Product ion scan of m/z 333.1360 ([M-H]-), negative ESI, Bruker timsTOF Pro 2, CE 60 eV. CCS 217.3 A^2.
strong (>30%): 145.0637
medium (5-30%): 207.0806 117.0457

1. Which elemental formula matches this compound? C19H18N4O2
2. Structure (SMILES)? Cc1nc2cc(NC(=O)C3CCC(=O)N3)ccc2n1-c1ccccc1
